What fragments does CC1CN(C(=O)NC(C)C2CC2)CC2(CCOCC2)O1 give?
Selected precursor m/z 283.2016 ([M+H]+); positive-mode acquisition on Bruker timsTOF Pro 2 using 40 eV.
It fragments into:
67.0547 : 196 C5H7+, 69.0702 : 253 C5H9+, 76.0759 : 88, 77.0383 : 56 C6H5+, 79.0544 : 178 C6H7+, 82.0648 : 54 C5H8N+, 84.0444 : 368 C4H6NO+, 87.0441 : 231 C4H7O2+, 94.0656 : 57 C6H8N+, 97.0649 : 999 C6H9O+, 110.0967 : 104 C7H12N+, 111.0680 : 187 C6H9NO+, 124.1124 : 217 C8H14N+, 126.1285 : 51 C8H16N+, 136.1122 : 55 C9H14N+, 154.1233 : 271 C9H16NO+, 170.0819 : 77 C8H12NO3+, 172.1337 : 538 C9H18NO2+, 197.1295 : 69 C10H17N2O2+, 283.2011 : 88 C15H27N2O3+
